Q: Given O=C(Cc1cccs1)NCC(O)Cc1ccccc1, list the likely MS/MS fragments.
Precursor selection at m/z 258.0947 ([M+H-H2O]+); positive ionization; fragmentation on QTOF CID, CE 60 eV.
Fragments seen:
65.039  6 / 89.039  4 / 91.054  100 / 97.011  56 / 115.054  82
117.070  18
CCS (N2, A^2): 155.2
